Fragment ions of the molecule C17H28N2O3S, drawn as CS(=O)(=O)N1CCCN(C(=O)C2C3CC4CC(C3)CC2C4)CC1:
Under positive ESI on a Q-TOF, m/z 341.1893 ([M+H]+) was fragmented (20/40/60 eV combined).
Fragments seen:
<MZ>341.190 179.086 163.113 135.118 107.086 101.108 93.071 79.055</MZ>
<y>61 36 5 100 5 2 7 3</y>
<annotation>"C17H29N2O3S+" "" "C11H15O+" "C10H15+" "C8H11+" "C5H13N2+" "C7H9+" "C6H7+"</annotation>
